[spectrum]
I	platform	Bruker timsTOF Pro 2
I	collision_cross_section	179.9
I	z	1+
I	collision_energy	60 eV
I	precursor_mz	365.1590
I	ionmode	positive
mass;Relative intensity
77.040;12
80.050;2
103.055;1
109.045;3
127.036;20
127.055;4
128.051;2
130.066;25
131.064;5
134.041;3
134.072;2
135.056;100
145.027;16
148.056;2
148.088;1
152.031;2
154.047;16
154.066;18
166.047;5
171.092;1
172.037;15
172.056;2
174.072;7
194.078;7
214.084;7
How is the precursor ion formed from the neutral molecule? [M+H]+. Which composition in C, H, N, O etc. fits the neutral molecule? C18H19F3N4O. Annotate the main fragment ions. 214.084 C11H11F3N+; 172.037 C8H5F3N+; 145.027 C7H4F3+; 135.056 C7H7N2O+; 127.055 C10H7+. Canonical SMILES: O=C(NC1CCN(c2ccccc2C(F)(F)F)C1)c1n[nH]c2c1CCC2.
